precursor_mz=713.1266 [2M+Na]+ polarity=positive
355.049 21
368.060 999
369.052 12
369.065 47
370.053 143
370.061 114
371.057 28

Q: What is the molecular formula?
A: C14H14ClF2N3O3
Q: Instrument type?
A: Bruker timsTOF Pro 2
Q: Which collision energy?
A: 20/40/60 eV combined
